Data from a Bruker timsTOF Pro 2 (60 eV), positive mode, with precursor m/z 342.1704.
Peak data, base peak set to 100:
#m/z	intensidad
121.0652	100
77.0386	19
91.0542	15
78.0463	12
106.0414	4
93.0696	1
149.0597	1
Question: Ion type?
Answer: [M+H]+
Question: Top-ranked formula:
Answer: C20H23NO4
Question: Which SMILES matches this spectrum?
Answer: CCN(Cc1ccc(OC)cc1)C(=O)Cc1ccc2c(c1)OCCO2
Question: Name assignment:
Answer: 2-(2,3-dihydro-1,4-benzodioxin-6-yl)-N-ethyl-N-[(4-methoxyphenyl)methyl]acetamide
